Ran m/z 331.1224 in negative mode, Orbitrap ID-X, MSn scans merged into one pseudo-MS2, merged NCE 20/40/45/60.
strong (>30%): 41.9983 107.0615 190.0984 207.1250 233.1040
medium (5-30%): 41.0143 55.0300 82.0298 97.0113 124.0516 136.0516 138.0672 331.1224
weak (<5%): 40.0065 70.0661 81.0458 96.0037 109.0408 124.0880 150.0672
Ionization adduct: [M-H]-
Determine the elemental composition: C16H20N4O2S
Determine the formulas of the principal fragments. 233.1040 C11H13N4O2-, 207.1250 C10H15N4O-, 190.0984 C10H12N3O-, 107.0615 C6H7N2-, 41.9983 CNO-
Hallmark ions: 41.9983 = cyanate
Resolved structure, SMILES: C1CC(NC(=O)Cc2cccs2)CCN1c1nc(=O)cc(C)[nH]1
What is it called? N-(1-(4-methyl-6-oxo-1,6-dihydropyrimidin-2-yl)piperidin-4-yl)-2-(thiophen-2-yl)acetamide
